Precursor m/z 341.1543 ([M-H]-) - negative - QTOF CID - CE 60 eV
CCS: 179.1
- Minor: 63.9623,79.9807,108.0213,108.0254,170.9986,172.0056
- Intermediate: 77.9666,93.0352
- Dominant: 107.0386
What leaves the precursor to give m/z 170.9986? C10H20NO. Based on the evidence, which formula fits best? C16H26N2O4S. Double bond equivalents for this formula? 5. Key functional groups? alcohol, tertiary amine, sulfonamide, benzene ring, pyrrolidine. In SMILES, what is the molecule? C(COc1ccc(S(N)(=O)=O)cc1)N1CCC(CO)(CCC)C1.
